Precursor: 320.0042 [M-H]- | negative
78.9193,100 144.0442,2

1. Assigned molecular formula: C13H12BrN3O2
2. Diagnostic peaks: 78.9193 = bromide
3. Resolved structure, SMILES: N#CCCN1C(=O)CC(c2cccc(Br)c2)NC1=O
4. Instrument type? Bruker timsTOF Pro 2
5. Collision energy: 60 eV
6. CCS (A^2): 164.5
